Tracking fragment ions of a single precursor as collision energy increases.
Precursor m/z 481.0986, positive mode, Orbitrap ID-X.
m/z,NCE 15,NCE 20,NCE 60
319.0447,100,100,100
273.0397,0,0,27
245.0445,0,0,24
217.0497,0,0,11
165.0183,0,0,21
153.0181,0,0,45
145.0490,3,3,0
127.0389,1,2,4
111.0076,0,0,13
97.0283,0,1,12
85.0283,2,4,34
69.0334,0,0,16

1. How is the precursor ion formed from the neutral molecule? [M+H]+
2. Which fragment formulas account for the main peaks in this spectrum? 319.0447 C15H11O8+, 273.0397 C14H9O6+, 165.0183 C8H5O4+, 153.0181 C7H5O4+, 111.0076 C5H3O3+, 97.0283 C5H5O2+, 85.0283 C4H5O2+, 69.0334 C4H5O+
3. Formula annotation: C21H20O13
4. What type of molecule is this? Phenylpropanoids and polyketides > Flavonoids > Flavonoid glycosides
5. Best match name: myricetin-3-O-hexoside
6. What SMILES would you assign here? C1(O)C(O)C(CO)OC(Oc2c(-c3cc(O)c(O)c(O)c3)oc3cc(O)cc(O)c3c2=O)C1O
7. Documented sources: Betula pubescens, Betula pendula and others
